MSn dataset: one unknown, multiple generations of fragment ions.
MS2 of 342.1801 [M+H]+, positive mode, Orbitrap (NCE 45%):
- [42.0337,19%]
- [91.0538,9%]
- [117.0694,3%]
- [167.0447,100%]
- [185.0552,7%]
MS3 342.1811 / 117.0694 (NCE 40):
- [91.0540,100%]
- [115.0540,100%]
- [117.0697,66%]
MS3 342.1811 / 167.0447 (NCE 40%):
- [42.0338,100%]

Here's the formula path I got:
C19H24N3O3+, minus C10H15N3O3 gives C9H9+
C19H24N3O3+, minus C12H17N gives C7H7N2O3+
formula: C19H23N3O3
smiles: O=C(c1c(OC)ncnc1OC)N1CCC(Cc2ccccc2)CC1
